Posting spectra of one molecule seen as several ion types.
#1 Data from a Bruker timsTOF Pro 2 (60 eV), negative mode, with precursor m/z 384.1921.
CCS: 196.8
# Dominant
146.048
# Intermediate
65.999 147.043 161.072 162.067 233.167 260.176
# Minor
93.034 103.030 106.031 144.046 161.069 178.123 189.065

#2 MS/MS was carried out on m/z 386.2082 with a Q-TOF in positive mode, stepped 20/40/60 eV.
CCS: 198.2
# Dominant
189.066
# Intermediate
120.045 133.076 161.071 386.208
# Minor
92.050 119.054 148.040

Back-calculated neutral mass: 385.1994 from 384.1921 as [M-H]-, 385.2009 from 386.2082 as [M+H]+.
Formula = C21H27N3O4
Fragments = from the [M+H]+ precursor, 189.066 C10H9N2O2+, 161.071 C9H9N2O+, 133.076 C8H9N2+
Smiles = c1cc(C)oc1-c1nn(C)cc1C(=O)N1CCC2CC(CC(=O)O)CCC2C1
